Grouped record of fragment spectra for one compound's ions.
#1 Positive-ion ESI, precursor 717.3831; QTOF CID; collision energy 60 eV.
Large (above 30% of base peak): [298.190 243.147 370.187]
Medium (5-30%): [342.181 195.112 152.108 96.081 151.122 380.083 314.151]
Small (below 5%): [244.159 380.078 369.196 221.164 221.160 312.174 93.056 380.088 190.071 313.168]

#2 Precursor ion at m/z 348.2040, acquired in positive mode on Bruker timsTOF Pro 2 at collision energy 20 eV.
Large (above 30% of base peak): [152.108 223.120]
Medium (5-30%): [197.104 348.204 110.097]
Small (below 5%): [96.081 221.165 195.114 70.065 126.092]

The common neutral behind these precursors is 347.1969 from 717.3831 as [2M+Na]+, 347.1967 from 348.2040 as [M+H]+.
FORMULA: C17H25N5O3
FRAGMENTS: from the [M+H]+ precursor, 223.120 C10H15N4O2+; 197.104 C8H13N4O2+; 152.108 C9H14NO+; 110.097 C7H12N+; 96.081 C6H10N+
SMILES: C(C)(C)(C)c1cnc(C(C)N2CCC(n3cc(C(=O)OC)nn3)C2)o1
